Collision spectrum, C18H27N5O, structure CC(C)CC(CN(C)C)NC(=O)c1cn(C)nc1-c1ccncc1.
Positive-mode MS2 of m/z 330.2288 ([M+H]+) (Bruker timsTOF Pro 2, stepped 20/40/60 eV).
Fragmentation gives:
strong (>30%): 186.068 [C10H8N3O+] 285.172 [C16H21N4O+] 330.230 [C18H28N5O+]
medium (5-30%): 130.066
weak (<5%): 103.055 104.051 128.144 [C8H18N+] 131.063
